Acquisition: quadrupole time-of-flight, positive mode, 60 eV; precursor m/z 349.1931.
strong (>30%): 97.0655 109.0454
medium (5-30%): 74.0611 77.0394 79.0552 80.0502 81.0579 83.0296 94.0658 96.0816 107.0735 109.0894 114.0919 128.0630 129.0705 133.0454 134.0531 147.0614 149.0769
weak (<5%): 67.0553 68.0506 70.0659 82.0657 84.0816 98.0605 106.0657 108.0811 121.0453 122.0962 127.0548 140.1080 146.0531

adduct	[M+H]+
neutral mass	348.1849
precursor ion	C19H26FN2O3+
fragments	149.0769 C10H10F+, 134.0531 C9H7F+, 114.0919 C6H12NO+, 109.0454 C7H6F+, 97.0655 C6H9O+, 96.0816 C6H10N+, 81.0579 C5H7N+, 74.0611 C3H8NO+
diagnostic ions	109.0454 = fluorobenzyl
formula	C19H25FN2O3
rdbe	8
groups	urea, benzene ring, morpholine, aryl fluoride
smiles	C1COC2(CCOC2C)CN1C(=O)NC1CC(c2cccc(F)c2)C1
name	1-methyl-N-[(1r,3r)-3-(3-fluorophenyl)cyclobutyl]-2,6-dioxa-9-azaspiro[4.5]decane-9-carboxamide
